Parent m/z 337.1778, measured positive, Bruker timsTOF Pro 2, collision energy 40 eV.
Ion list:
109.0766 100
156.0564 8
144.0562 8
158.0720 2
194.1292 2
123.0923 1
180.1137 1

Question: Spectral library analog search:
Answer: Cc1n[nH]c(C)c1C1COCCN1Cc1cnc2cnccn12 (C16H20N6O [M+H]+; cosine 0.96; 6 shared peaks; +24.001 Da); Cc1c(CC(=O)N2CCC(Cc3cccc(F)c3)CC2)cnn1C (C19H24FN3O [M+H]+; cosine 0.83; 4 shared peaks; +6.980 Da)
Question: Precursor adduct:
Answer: [M+H]+
Question: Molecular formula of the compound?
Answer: C18H20N6O
Question: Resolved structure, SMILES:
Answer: Cc1n[nH]c(C)c1C1COCCN1Cc1cnc2ccc(C#N)cn12
Question: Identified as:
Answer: 3-{[3-(3,5-dimethyl-1H-pyrazol-4-yl)morpholin-4-yl]methyl}imidazo[1,2-a]pyridine-6-carbonitrile
